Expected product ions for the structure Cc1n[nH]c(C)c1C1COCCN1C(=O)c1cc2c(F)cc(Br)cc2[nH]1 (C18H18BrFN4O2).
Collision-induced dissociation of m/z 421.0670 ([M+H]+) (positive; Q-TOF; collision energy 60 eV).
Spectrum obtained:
#Peak m/z	I(rel)	assignment
86.0607	6	C4H8NO+
97.0769	8	C5H9N2+
110.0847	3	C6H10N2+
121.0766	2	C7H9N2+
139.0872	20	C7H11N2O+
160.0446	3	C9H5FN2+
161.0277	4
182.1301	6
184.9404	66
204.0707	3	C11H9FN2O+
211.9512	78	C8H4BrFN+
239.9460	100	C9H4BrFNO+
282.9901	2	C11H9BrFN2O+
Ion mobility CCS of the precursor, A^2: 199.0
